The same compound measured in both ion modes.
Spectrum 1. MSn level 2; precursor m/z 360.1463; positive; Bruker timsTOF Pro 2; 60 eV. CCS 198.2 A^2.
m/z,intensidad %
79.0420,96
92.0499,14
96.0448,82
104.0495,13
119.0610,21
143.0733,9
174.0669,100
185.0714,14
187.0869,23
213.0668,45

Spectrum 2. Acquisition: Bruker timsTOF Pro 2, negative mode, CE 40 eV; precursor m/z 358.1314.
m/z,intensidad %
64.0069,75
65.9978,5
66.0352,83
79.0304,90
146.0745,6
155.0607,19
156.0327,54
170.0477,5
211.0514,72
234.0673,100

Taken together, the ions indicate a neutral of 359.1390 from 360.1463 as [M+H]+, 359.1387 from 358.1314 as [M-H]-.
- Chemical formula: C20H17N5O2
- Interpreted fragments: from the [M+H]+ precursor, 213.0668 C12H9N2O2+; 187.0869 C11H11N2O+; 174.0669 C9H8N3O+; 96.0448 C5H6NO+; 79.0420 C5H5N+
- Deduced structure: Cn1ncc(C(=O)Nc2ccc(Oc3ccncc3)cc2)c1-n1cccc1
